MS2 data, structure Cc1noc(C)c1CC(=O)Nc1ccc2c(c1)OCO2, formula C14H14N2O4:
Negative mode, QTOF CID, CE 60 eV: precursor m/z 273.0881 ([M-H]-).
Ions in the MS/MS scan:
ABUNDANT (30-100%): 69.035	78.035	118.029	134.025
LESS ABUNDANT (5-30%): 65.999	90.035	93.033	94.031	95.013	106.029	107.038	108.022	108.053	116.038	117.046	132.064	142.044	160.040	161.071
